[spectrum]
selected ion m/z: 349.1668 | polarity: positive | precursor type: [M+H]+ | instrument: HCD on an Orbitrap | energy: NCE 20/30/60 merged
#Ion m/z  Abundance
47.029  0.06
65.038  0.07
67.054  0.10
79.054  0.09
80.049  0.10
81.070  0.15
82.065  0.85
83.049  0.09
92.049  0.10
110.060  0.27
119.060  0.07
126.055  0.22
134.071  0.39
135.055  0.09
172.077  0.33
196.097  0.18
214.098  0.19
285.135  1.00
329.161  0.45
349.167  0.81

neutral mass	348.1598
formula	C17H21FN4O3
neutral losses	FH (hydrogen fluoride) to 329.161
groups	carbamate; pyridine; piperidine
smiles	Cc1cccc(-c2noc(CC3CCN(C(=O)OCCF)CC3)n2)n1
